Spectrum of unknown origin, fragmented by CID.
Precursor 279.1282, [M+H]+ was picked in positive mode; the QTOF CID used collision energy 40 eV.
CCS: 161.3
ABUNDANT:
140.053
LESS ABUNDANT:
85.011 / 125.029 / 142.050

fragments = 140.053 C7H10NS+; 125.029 C6H7NS+
formula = C13H18N4OS
rdbe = 7
smiles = CCc1nc(C(C)NCc2nc(C3CC3)no2)cs1
